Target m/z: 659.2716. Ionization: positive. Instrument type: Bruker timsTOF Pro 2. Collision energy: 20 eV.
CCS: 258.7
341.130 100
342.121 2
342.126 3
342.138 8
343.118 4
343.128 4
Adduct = [2M+Na]+
Formula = C17H22N2O2S
